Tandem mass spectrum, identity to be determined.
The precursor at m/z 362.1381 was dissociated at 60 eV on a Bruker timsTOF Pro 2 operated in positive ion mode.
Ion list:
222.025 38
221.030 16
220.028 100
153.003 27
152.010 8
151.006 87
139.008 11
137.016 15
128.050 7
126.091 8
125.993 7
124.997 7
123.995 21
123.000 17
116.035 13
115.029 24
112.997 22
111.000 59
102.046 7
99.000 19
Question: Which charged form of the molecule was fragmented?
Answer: [M+H]+
Question: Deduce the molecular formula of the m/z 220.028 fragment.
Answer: C10H7ClN3O+
Question: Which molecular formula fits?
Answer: C17H20ClN5O2
Question: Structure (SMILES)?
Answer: c1(Cl)cccc(-n2nc(C)c(C(=O)N3CC4OCCN(C)C4C3)n2)c1
